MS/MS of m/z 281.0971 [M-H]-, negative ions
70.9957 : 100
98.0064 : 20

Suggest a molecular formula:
C13H18N2O3S
Which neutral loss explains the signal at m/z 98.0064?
C9H13NO3
Which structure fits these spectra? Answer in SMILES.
Cc1ncsc1C(=O)NC1(C(=O)O)CCC(C)CC1
What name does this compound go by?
4-methyl-1-(4-methyl-1,3-thiazole-5-amido)cyclohexane-1-carboxylic acid
Which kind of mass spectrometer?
Bruker timsTOF Pro 2
Collision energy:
60 eV
CCS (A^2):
238.4
